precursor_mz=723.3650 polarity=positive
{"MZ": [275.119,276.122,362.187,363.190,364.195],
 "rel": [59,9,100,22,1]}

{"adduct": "[2M+H]+", "formula": "C22H23N3O2", "precursor_ion": "C44H47N6O4+", "fragments": "362.187 C22H24N3O2+; 275.119 C18H15N2O+", "groups": "amide, aniline nitrogen, benzene ring, pyridine, morpholine", "smiles": "Cc1ccc(C(=O)N2CCOCC2)cc1NCc1cnc2ccccc2c1", "instrument": "Bruker timsTOF Pro 2", "collision_energy": "stepped 20/40/60 eV", "ccs": "260.4"}
